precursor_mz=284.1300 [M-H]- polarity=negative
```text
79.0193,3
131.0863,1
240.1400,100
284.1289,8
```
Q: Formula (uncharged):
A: C17H19NO3
Q: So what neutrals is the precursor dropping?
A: CO2 (carbon dioxide) to 240.1400
Q: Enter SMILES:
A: O=C(O)c1occc1CN1CCC(c2ccccc2)CC1
Q: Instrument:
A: Bruker timsTOF Pro 2
Q: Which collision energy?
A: stepped 20/40/60 eV
Q: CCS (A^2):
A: 175.8
